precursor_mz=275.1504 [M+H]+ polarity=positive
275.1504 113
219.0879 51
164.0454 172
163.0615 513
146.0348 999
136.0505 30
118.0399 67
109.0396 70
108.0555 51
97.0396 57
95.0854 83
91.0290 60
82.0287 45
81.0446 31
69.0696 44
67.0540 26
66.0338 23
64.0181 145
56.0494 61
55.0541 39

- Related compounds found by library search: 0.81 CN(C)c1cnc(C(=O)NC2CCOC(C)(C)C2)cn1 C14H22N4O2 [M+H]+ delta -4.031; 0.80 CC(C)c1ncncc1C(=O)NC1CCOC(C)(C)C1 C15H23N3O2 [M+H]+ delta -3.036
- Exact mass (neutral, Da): 274.1430
- Which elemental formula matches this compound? C14H18N4O2
- Which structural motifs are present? amide; pyrazole; pyrimidine
- Putative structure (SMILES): n1cc(C(=O)NC2CCOC(C)(C)C2)c2ncccn12
- Which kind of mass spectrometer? Orbitrap ID-X, MSn scans merged into one pseudo-MS2
- CE: NCE 15/20/40/60 merged
